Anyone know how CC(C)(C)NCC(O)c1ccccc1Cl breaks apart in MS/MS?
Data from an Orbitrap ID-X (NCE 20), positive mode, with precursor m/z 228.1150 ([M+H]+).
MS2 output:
<mz>154.0419 228.1154 172.0526 57.0700</mz>
<relInt>100 19 19 6</relInt>
<ann>"C8H9ClN+" "C12H19ClNO+" "C8H11ClNO+" "C4H9+"</ann>
